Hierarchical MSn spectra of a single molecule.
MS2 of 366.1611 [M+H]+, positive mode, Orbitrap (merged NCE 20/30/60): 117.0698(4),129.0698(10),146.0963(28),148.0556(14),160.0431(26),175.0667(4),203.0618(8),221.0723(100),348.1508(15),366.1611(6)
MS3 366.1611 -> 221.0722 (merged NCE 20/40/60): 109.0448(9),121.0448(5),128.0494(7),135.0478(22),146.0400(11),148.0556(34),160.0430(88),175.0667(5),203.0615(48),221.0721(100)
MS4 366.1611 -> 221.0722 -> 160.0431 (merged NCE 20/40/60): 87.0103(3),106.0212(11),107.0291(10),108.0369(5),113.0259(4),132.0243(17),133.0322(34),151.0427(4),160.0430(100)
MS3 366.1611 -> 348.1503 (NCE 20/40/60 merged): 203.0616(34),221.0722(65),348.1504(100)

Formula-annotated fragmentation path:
C21H21FN3O2+ -(H2O)-> C21H19FN3O+
Question: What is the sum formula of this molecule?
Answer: C21H20FN3O2
Question: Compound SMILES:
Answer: Cc1cc(F)ccc1-n1ccc(C(=O)N2CCc3ccccc3C2CO)n1
